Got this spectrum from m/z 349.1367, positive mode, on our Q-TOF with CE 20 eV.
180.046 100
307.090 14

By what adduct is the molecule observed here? [M+H]+. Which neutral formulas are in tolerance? C18H18F2N2O3 (+2.5 ppm), C9H23F2N6O2PS (-4.2 ppm), C20H25ClOS (-5.9 ppm), C13H18F6N2O2 (+6.3 ppm), C17H26ClFO2S (-9.1 ppm); 83 CHNOPSFCl formulas within 10 ppm. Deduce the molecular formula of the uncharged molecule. C18H18F2N2O3. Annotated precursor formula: C18H19F2N2O3+. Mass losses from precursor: C3H6 (propene) to 307.090. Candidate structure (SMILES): CC(=O)Nc1ccc(F)c(C(=O)Nc2cc(F)ccc2OC(C)C)c1. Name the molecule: 5-acetamido-2-fluoro-N-[5-fluoro-2-(propan-2-yloxy)phenyl]benzamide.
